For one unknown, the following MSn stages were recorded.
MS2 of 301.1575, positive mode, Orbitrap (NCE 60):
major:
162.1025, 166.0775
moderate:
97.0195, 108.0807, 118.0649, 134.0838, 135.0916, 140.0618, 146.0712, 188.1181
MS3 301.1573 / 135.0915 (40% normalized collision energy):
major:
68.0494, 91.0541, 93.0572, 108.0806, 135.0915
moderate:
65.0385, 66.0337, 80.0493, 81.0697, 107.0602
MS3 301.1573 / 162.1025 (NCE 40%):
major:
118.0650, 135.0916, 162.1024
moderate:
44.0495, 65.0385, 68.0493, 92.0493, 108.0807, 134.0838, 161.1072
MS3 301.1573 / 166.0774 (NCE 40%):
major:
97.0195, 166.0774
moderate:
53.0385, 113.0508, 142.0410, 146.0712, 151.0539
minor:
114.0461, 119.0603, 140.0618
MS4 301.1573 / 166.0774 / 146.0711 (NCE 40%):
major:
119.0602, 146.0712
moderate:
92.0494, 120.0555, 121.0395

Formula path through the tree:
C15H18FN6+, minus C6H6FN3 gives C9H12N3+
C15H18FN6+, minus C7H9N3 gives C8H9FN3+, minus FH gives C8H8N3+
What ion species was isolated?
[M+H]+
Formula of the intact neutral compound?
C15H17FN6
Structure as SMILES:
Fc1cncnc1N1CCN(c2cc(C3CC3)ncn2)CC1
